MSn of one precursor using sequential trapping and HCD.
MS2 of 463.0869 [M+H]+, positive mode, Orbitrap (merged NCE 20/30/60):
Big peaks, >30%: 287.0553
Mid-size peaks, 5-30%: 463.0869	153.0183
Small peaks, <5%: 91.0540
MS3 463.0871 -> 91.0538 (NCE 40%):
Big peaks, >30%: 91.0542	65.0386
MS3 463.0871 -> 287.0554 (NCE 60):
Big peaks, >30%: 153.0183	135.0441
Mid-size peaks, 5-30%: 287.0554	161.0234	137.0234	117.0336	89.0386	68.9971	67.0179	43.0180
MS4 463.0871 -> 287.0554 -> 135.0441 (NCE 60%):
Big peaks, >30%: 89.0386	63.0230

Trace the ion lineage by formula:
C21H19O12+ -(C6H8O6)-> C15H11O6+ -(C7H4O4)-> C8H7O2+
formula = C21H18O12
class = Flavonoids / Flavonoid glycosides
name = Luteolin 3'-o-glucuronide
smiles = O=C(O)C1OC(Oc2cc(-c3cc(=O)c4c(O)cc(O)cc4o3)ccc2O)C(O)C(O)C1O
